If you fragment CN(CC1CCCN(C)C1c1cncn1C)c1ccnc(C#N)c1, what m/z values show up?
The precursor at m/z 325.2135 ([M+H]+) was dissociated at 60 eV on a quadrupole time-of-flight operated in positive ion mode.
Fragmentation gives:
146.0719 (100, C8H8N3+), 144.0564 (3, C8H6N3+), 130.0407 (2, C7H4N3+), 119.0607 (14, C7H7N2+), 110.0971 (13, C7H12N+), 103.0297 (4, C6H3N2+), 94.0657 (3, C6H8N+), 92.0498 (6, C6H6N+), 83.0612 (24, C4H7N2+)
Ion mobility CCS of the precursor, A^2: 194.8
